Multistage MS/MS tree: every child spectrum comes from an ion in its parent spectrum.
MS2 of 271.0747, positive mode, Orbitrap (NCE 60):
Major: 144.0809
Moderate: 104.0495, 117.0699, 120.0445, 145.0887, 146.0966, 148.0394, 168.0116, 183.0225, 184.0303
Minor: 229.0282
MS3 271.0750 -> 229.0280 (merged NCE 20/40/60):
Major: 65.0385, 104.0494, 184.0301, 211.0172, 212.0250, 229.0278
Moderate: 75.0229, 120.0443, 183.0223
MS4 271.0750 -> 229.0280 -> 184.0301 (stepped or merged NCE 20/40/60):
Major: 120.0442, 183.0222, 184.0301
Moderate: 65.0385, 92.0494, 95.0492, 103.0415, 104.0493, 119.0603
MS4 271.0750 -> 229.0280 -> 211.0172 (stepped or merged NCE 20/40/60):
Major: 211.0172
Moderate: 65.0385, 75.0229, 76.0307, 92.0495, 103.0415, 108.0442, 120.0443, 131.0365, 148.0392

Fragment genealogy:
C11H15N2O4S+ -(C3H6)-> C8H9N2O4S+ -(CHO2)-> C7H8N2O2S+
C11H15N2O4S+ -(C3H6)-> C8H9N2O4S+ -(H2O)-> C8H7N2O3S+
Question: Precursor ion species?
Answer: [M+H]+
Question: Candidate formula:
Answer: C11H14N2O4S
Question: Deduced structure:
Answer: O=C(O)c1cc(S(N)(=O)=O)ccc1N(C)CC=C
